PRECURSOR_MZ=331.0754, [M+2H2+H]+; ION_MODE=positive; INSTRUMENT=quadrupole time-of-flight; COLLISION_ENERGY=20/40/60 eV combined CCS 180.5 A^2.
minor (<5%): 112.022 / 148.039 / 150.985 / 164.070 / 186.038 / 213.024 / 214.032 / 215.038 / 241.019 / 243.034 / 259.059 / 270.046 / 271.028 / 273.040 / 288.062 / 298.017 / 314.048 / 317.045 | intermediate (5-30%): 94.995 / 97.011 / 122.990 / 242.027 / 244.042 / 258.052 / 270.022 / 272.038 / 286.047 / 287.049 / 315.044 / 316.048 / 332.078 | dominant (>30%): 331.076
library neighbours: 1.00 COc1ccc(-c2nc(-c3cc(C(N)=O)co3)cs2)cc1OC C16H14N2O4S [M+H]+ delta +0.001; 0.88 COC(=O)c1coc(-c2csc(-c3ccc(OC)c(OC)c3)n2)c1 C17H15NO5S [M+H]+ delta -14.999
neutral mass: 326.0378
formula: C12H15BrN4O2
precursor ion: C12H20BrN4O2+
fragments: 315.044 C11H16BrN4O2+; 298.017 C11H13BrN3O2+; 287.049 C10H16BrN4O+; 272.038 C10H15BrN3O+; 270.022 C10H13BrN3O+; 244.042 C9H15BrN3+; 242.027 C9H13BrN3+
groups: lactam; urea; pyridine; aryl bromide
smiles: Cc1nc(NC(=O)NC2CCN(C)C2=O)ccc1Br
